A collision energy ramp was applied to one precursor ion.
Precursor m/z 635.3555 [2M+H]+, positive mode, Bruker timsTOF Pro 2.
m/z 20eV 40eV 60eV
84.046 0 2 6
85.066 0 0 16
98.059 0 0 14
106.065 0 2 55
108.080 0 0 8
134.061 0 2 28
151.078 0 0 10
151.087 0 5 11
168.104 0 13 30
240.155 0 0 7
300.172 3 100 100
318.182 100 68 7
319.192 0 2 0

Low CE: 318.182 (C17H24N3O3+) most intense. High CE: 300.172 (C17H22N3O2+) most intense.
Formula: C17H23N3O3
Smiles: CCc1cccnc1C(=O)NC1CCC(=O)NC1C1CCCO1
